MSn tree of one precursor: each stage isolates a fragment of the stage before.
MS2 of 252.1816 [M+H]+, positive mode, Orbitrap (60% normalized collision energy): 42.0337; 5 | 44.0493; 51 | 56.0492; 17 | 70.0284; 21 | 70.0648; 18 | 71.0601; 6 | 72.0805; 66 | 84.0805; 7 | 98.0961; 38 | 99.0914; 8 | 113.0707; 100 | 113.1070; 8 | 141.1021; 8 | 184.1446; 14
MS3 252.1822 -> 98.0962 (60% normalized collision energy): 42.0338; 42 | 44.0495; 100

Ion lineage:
C12H22N5O+ -(C6H10N4O)-> C6H12N+
formula: C12H21N5O
smiles: CCN1CCN(C(=O)NCCn2ccnc2)CC1
